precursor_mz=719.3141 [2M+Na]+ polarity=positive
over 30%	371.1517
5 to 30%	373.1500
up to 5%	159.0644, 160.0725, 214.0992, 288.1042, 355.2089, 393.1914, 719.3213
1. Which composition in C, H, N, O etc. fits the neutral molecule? C17H24N4O2S
2. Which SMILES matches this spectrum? Cc1ccc(C(C)(C)C)cc1S(=O)(=O)C(C)c1nnnn1C1CC1
3. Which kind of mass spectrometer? Bruker timsTOF Pro 2
4. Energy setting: stepped 20/40/60 eV
5. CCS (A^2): 266.4
